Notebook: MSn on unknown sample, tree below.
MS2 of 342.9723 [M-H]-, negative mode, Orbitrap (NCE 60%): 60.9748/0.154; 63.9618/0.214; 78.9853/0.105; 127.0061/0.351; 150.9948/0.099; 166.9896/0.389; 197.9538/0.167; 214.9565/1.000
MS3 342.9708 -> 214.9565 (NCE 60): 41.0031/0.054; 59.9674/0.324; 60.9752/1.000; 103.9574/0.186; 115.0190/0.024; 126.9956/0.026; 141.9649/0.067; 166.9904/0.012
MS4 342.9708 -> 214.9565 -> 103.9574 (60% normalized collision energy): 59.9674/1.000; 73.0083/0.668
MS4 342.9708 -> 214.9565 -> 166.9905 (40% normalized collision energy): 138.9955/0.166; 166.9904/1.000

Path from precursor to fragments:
C13H9Cl2N2O3S- -(C5H5ClN2)-> C8H4ClO3S- -(C6H4Cl)-> C2O3S-
C13H9Cl2N2O3S- -(C5H5ClN2)-> C8H4ClO3S- -(OS)-> C8H4ClO2-
- What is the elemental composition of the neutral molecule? C13H10Cl2N2O3S
- Structure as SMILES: c1(NC(=O)CS(=O)(=O)c2ccc(Cl)cc2)ccc(Cl)cn1
- Which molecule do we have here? 2-[(4-chlorophenyl)sulfonyl]-N-(5-chloro-2-pyridinyl)acetamide
